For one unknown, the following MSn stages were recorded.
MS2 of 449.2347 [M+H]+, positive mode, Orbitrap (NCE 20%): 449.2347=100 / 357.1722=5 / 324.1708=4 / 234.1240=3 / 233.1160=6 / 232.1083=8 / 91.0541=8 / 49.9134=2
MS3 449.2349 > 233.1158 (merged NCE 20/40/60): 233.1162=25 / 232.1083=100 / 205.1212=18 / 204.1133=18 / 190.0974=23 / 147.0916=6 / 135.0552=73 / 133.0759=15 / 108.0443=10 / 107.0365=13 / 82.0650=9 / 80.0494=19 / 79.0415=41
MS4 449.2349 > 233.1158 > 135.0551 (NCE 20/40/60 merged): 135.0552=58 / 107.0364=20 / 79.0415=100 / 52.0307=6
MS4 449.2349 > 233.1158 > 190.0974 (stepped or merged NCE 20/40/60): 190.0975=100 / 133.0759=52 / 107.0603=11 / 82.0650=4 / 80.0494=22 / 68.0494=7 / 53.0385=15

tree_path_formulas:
C26H30FN4O2+ -(C14H15FN)-> C12H15N3O2+ -(C5H8NO)-> C7H7N2O+
C26H30FN4O2+ -(C14H15FN)-> C12H15N3O2+ -(C2H3O)-> C10H12N3O+
Q: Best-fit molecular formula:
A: C26H29FN4O2
Q: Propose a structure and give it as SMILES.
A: CC(C)c1nc2c(c(=O)n1CC(=O)NCc1ccc(F)cc1)CCN(Cc1ccccc1)C2
